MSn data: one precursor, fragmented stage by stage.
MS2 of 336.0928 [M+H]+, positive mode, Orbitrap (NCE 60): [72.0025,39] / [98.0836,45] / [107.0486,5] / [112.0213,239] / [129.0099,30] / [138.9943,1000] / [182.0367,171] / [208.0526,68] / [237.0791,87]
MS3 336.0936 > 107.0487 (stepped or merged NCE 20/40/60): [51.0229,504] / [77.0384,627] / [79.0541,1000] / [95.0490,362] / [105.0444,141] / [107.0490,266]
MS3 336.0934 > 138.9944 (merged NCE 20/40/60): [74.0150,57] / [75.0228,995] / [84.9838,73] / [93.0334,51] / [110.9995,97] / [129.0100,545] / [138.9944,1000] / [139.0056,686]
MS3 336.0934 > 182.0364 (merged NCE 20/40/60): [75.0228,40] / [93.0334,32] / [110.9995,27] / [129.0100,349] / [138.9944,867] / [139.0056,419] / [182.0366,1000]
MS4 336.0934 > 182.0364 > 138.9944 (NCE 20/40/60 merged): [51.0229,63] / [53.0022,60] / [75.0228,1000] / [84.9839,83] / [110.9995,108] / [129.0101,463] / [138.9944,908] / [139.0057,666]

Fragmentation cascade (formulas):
C16H19ClN3OS+ -(C9H12ClN3S)-> C7H7O+
C16H19ClN3OS+ -(C9H15N3S)-> C7H4ClO+
C16H19ClN3OS+ -(C7H10N2S)-> C9H9ClNO+ -(C2H5N)-> C7H4ClO+
1. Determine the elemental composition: C16H18ClN3OS
2. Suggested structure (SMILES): N1(C(=O)c2cccc(Cl)c2)CCN(Cc2nc(C)cs2)CC1
